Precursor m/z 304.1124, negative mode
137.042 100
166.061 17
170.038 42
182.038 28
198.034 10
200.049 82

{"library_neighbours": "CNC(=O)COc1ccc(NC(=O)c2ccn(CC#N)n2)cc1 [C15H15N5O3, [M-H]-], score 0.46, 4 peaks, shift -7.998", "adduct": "[M-H]-", "formula": "C15H19N3O2S", "fragments": "200.049 C7H10N3O2S-; 198.034 C7H8N3O2S-; 166.061 C7H8N3O2-", "rdbe": "8", "groups": "amide; alcohol; thioether; benzene ring; imidazole", "smiles": "CNC(=O)Cn1c(CO)cnc1SCc1ccccc1C", "instrument": "Orbitrap ID-X", "collision_energy": "NCE 20%"}
